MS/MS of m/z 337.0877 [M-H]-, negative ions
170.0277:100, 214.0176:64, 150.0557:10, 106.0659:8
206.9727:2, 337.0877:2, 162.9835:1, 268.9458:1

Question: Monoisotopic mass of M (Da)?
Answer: 338.0936
Question: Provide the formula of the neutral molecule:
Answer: C15H18N2O5S
Question: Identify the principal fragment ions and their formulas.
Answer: 214.0176 C8H8NO4S-; 170.0277 C7H8NO2S-; 106.0659 C7H8N-
Question: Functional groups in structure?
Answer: carboxylic acid, sulfonamide, benzene ring
Question: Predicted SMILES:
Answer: Cc1cc(C(=O)O)ccc1S(=O)(=O)NC(C)c1c(C)noc1C
Question: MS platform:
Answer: Orbitrap ID-X
Question: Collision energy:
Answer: 30% (normalized)
